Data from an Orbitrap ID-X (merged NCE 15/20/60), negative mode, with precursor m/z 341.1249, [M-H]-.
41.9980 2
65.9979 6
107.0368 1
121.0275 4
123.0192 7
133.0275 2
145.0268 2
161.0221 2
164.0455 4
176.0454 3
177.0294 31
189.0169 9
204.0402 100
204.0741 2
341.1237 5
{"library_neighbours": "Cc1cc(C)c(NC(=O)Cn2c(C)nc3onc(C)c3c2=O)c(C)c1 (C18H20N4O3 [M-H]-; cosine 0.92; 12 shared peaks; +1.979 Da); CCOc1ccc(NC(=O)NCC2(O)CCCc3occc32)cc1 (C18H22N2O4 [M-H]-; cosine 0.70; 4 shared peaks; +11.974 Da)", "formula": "C17H18N4O4", "fragments": "204.0402 C9H6N3O3-, 189.0169 C8H3N3O3-, 177.0294 C8H5N2O3-, 164.0455 C7H6N3O2-, 121.0275 C5H3N3O-", "smiles": "CCOc1ccc(NC(=O)Cn2c(C)nc3onc(C)c3c2=O)cc1", "name": "2-{3,6-DIMETHYL-4-OXO-4H,5H-[1,2]OXAZOLO[5,4-D]PYRIMIDIN-5-YL}-N-(4-ETHOXYPHENYL)ACETAMIDE"}
